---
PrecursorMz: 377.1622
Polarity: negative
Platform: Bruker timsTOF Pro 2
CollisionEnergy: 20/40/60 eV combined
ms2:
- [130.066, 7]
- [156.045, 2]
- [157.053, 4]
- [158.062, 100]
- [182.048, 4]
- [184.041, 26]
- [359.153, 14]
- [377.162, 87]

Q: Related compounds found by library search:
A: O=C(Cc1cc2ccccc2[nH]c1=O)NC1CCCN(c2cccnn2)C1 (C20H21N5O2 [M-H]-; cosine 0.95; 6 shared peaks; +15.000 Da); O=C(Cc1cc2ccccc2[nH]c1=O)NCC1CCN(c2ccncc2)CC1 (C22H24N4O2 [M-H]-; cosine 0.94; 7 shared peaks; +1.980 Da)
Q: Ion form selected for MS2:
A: [M-H]-
Q: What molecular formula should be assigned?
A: C21H22N4O3
Q: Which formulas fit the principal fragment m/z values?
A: 359.153 C21H19N4O2-; 184.041 C11H6NO2-; 158.062 C10H8NO-
Q: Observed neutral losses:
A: H2O (water) to 359.153
Q: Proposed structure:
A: O=C(Cc1cc2ccccc2[nH]c1=O)NCc1ccnc(N2CCOCC2)c1
